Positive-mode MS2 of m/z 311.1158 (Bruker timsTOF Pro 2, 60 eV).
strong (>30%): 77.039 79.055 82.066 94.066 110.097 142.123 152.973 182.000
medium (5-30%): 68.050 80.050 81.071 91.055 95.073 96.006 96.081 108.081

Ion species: [M+H]+. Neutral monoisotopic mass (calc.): 310.1075. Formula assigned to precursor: C11H18F3N4OS+. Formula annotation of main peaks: 182.000 C4H3F3N3S+; 142.123 C8H16NO+; 82.066 C5H8N+. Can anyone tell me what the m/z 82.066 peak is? C5H8N+. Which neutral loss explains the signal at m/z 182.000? C7H15NO. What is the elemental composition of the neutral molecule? C11H17F3N4OS. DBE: 4. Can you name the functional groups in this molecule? methoxy; secondary amine; aniline nitrogen; piperidine; trifluoromethyl. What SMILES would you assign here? COCC1(CNc2nnc(C(F)(F)F)s2)CCNCC1.
